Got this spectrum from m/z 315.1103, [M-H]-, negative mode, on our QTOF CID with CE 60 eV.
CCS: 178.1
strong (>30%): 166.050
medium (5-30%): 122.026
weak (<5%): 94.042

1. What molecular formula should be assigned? C15H16N4O4
2. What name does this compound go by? 2-{3,5-dioxo-10-oxa-4-azatricyclo[5.2.1.0,2,6]decan-4-yl}-N-(pyrimidin-5-yl)propanamide
3. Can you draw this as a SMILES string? CC(C(=O)Nc1cncnc1)N1C(=O)C2C3CCC(O3)C2C1=O
